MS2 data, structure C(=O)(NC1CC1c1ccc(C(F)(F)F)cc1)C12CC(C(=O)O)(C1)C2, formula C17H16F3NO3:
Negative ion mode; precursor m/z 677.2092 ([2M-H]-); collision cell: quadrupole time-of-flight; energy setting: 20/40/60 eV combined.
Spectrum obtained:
338.1009|100 "C17H15F3NO3-"; 200.0690|11 "C10H9F3N-"; 294.1109|3 "C16H15F3NO-"
